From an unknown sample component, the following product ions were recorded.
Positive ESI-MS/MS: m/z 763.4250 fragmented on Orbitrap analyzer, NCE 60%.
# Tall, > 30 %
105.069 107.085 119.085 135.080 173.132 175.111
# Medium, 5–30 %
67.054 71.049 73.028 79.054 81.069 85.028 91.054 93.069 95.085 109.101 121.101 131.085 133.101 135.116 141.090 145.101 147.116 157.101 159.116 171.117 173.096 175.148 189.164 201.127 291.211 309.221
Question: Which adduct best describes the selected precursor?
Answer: [M+H]+
Question: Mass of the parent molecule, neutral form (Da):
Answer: 762.4190
Question: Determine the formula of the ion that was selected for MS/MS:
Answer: C41H63O13+
Question: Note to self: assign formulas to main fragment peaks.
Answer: 175.148 C13H19+; 175.111 C12H15O+; 173.132 C13H17+; 135.080 C9H11O+; 131.085 C10H11+; 119.085 C9H11+; 107.085 C8H11+; 105.069 C8H9+
Question: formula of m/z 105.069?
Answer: C8H9+
Question: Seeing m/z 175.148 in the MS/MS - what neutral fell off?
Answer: C28H44O13
Question: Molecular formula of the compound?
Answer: C41H62O13
Question: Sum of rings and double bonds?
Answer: 11
Question: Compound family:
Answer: Lipids and lipid-like molecules / Steroids and steroid derivatives
Question: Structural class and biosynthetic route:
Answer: Terpenoids > Triterpenoids > Cucurbitane triterpenoids
Question: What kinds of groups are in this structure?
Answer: ketone, alcohol, glycoside, steroid-type tetracycle
Question: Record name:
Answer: Picfeltarraenin IA
Question: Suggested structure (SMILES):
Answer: CC12CC(=O)C3(C)C4CCC(OC5OCC(O)C(O)C5OC5OC(C)C(O)C(O)C5O)C(C)(C)C4=CCC3C1(C)CC(O)C2C1(C)OC(C(C)C)=CC1=O
Question: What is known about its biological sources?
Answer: Picria felterrae
